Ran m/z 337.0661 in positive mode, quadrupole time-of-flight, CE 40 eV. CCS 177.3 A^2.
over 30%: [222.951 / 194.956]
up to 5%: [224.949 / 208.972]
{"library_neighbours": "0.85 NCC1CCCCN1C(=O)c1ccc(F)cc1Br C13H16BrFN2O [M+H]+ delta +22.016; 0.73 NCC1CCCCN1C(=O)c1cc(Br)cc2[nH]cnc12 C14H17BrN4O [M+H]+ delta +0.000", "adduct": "[M+H]+", "formula": "C14H17BrN4O", "fragments": "222.951 C8H4BrN2O+; 194.956 C7H4BrN2+", "smiles": "CN(C(=O)c1cc(Br)cc2[nH]cnc12)C(CN)C1CC1"}
